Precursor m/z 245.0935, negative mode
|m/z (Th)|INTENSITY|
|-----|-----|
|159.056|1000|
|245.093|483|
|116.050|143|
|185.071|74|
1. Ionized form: [M-H]-
2. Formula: C13H14N2O3
3. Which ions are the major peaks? 185.071 C11H9N2O-; 159.056 C9H7N2O-; 116.050 C8H6N-
4. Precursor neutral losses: C2H4O2 (acetic acid) to 185.071
5. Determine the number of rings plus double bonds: 8
6. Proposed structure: CC(CC(=O)O)NC(=O)c1ccc(CC#N)cc1
7. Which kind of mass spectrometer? Bruker timsTOF Pro 2
8. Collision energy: 20/40/60 eV combined
9. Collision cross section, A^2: 163.2
